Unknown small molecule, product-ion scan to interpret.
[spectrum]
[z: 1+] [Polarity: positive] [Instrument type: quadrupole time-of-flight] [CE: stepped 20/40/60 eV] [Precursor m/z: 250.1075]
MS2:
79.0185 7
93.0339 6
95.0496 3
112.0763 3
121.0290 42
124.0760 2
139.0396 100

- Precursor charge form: [M+H]+
- Which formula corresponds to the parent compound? C13H15NO4
- Elucidated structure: Cc1oc(CNC(=O)C2CC=CC2)cc1C(=O)O
